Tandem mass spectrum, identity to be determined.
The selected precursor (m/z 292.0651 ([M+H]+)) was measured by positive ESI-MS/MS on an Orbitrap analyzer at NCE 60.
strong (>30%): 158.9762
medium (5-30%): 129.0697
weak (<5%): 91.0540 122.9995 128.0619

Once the [M+H]+ adduct is accounted for, M = 292.0651 - 1.0073 = 291.0578 Da.
Got 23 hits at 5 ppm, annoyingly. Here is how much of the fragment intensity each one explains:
C16H15Cl2N -1.1 ppm, 100%
C10H12F2N3O3P -2.1 ppm, 100%
C11H12ClF2N3O2 -2.7 ppm, 100%
Tie-break: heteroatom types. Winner C16H15Cl2N (-1.1 ppm, RDBE 9); runner-up C10H12F2N3O3P needs more element kinds.
Fragment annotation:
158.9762 C7H5Cl2+, loss of C9H11N
129.0697 C10H9+, loss of C6H7Cl2N
128.0619 C10H8+, loss of C6H8Cl2N
122.9995 C7H4Cl+, loss of C9H12ClN
91.0540 C7H7+, loss of C9H9Cl2N; benzyl/tropylium
Portions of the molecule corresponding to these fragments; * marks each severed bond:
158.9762 *C(*)c1ccc(Cl)c(Cl)c1
129.0697 *C1CCC(*)c2ccccc21
128.0619 *C1CCC(*)c2ccccc21
Identification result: Dasotraline (C16H15Cl2N) with SMILES NC1CCC(c2ccc(Cl)c(Cl)c2)c2ccccc21.
